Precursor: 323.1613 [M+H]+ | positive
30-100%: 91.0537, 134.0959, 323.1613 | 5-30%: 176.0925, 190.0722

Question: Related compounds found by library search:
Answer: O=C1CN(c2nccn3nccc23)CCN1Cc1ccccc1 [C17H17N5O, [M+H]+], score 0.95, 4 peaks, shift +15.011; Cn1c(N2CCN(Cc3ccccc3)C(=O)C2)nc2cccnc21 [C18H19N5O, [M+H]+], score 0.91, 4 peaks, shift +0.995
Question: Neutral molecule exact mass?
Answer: 322.1542
Question: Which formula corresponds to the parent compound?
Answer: C17H18N6O
Question: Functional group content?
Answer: lactam; benzene ring; piperazine; pyrazole; pyrimidine
Question: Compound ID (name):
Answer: 1-benzyl-4-{1-methyl-1H-pyrazolo[3,4-d]pyrimidin-4-yl}piperazin-2-one
Question: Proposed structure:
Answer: Cn1ncc2c(N3CCN(Cc4ccccc4)C(=O)C3)ncnc21
Question: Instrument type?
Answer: Orbitrap ID-X
Question: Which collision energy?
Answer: NCE 30
